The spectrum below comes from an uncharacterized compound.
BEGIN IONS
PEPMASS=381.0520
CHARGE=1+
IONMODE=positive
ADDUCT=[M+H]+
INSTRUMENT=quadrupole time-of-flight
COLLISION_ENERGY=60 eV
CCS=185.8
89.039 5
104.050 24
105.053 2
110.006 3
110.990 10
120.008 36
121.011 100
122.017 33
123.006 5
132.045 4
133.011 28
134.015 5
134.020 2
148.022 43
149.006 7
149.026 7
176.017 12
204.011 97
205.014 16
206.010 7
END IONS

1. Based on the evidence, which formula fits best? C17H11F3N2O3S
2. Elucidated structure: O=C(Nc1cccc(OC(F)(F)F)c1)c1ccc(-c2cccs2)[nH]c1=O
